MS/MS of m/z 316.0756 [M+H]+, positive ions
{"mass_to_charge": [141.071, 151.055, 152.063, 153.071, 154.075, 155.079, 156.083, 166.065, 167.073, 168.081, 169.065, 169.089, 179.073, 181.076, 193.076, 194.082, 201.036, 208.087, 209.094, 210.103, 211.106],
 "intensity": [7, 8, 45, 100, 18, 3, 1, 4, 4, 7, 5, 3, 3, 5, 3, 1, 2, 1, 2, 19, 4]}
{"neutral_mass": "315.0678", "formula": "C15H13N3O3S", "smiles": "Cc1nc(NS(=O)(=O)c2ccc(-c3ccccc3)cc2)no1", "instrument": "Bruker timsTOF Pro 2", "collision_energy": "40 eV", "ccs": "175.5"}
